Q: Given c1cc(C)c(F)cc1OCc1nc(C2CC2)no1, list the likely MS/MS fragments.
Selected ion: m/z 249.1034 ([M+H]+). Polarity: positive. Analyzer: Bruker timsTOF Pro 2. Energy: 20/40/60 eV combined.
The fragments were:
Major (over 30%): [139.056 [C8H8FO+],109.045 [C7H6F+],83.030 [C5H4F+]]
Moderate (5 to 30%): [111.061 [C7H8F+],124.063 [C6H8N2O+],91.055 [C7H7+],95.061 [C5H7N2+]]
Minor (up to 5%): [137.051,119.050 [C8H7O+],95.030 [C6H4F+],89.039 [C7H5+],125.040 [C7H6FO+]]
